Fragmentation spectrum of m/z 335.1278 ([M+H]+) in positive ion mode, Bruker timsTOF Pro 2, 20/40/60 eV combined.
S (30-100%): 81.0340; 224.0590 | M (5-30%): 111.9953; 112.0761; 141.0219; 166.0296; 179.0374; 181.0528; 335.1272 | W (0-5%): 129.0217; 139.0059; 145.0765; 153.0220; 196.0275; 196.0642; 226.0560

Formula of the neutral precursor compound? C16H19ClN4O2. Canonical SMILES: CN(Cc1ccco1)C(=O)NC1CCN(c2ncccc2Cl)C1.
